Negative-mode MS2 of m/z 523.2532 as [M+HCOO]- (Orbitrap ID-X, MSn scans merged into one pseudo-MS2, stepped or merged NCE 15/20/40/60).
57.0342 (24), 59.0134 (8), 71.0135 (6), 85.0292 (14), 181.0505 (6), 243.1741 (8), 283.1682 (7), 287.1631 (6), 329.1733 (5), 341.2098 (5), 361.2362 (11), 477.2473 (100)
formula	C26H38O8
diagnostic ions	59.0134 = acetate or sugar cross-ring ion
class	Steroids and steroid derivatives / Steroid acids
smiles	C=C1CC2C(C)(CCC(=O)O)C(C(C)(C)O)CCC2(C)C2C(=O)OC(C)(C(=O)OC)C(=O)C12C
